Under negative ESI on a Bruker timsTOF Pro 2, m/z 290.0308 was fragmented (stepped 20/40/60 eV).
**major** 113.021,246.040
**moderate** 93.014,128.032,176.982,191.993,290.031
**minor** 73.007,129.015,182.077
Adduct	[M-H]-
Formula	C11H11F2NO4S
Rdbe	6
Groups	carboxylic acid, sulfonamide, benzene ring, pyrrolidine, aryl fluoride
Smiles	O=C(O)C1CCN(S(=O)(=O)c2cc(F)cc(F)c2)C1
Name	1-(3,5-difluorobenzenesulfonyl)pyrrolidine-3-carboxylic acid
